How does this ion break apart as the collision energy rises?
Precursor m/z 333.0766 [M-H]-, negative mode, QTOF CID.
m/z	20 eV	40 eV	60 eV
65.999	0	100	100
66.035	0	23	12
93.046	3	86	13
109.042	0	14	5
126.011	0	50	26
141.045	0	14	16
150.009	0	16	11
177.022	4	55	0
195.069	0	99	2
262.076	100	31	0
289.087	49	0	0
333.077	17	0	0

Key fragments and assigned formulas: 289.087 C14H14ClN4O-, 195.069 C10H12ClN2-, 177.022 C9H6ClN2-, 126.011 C6H5ClN-, 93.046 C5H5N2-, 66.035 C4H4N-. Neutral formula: C15H15ClN4O3. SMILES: O=C(O)c1cc(C(=O)N2CCN(c3cccc(Cl)c3)CC2)n[nH]1.
